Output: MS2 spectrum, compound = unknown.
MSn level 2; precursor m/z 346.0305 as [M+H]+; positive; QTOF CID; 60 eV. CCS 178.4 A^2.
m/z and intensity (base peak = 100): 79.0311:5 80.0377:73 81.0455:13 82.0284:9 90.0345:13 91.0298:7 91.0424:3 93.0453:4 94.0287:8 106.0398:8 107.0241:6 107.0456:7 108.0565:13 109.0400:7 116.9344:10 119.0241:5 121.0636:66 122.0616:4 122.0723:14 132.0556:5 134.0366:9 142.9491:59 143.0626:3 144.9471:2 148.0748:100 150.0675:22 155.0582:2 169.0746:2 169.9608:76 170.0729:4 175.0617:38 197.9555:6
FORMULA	C14H12BrN5O
SMILES	Cc1nc2ccc(NC(=O)c3cncc(Br)c3C)cn2n1
